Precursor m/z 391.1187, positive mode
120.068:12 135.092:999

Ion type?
[M+H]+
Elemental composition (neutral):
C16H18N6O4S
Write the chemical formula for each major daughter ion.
135.092 C8H11N2+
Q: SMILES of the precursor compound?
Cn1c(=O)[nH]c(=O)c2cc(S(=O)(=O)NCc3cn4c(n3)CCCC4)cnc21
Instrument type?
Bruker timsTOF Pro 2
CE:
40 eV
CCS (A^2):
191.9
